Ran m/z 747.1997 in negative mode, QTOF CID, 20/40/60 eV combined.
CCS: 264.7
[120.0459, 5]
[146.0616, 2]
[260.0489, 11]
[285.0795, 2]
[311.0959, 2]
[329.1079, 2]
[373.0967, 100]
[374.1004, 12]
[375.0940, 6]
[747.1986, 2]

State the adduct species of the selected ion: [2M-H]-. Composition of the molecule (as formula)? C19H19ClN2O4. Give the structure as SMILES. O=C(O)c1cccc(C(=O)NCc2cc(Cl)ccc2N2CCOCC2)c1.
